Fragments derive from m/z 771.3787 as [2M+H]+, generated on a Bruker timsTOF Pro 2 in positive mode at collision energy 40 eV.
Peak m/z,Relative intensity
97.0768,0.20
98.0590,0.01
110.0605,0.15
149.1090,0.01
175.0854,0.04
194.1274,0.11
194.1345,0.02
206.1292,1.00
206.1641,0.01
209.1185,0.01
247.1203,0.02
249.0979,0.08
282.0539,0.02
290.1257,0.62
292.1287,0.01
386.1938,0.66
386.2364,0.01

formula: C18H23N7O3
fragments: 386.1938 C18H24N7O3+, 290.1257 C13H16N5O3+, 206.1292 C11H16N3O+, 110.0605 C6H8NO+, 97.0768 C5H9N2+
smiles: Cc1c(C2C(CNc3c(C#N)c(=O)n(C)c(=O)n3C)CC(=O)N2C)cnn1C
